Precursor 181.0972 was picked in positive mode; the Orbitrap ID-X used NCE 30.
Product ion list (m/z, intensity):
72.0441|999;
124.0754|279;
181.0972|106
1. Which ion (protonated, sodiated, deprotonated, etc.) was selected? [M]+
2. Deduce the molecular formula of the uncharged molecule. C9H13N2O2+
3. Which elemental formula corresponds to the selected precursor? C9H13N2O2+
4. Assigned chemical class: Methylpyridines
5. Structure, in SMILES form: CN(C)C(=O)Oc1ccc[n+](C)c1
6. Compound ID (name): pyridostigmine
